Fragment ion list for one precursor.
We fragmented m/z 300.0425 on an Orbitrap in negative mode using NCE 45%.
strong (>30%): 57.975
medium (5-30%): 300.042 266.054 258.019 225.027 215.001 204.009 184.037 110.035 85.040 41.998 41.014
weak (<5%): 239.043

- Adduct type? [M-H]-
- Formula: C12H10F3N3OS
- Report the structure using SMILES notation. c1c(CSc2nc(=O)c(C)n[nH]2)cccc1C(F)(F)F
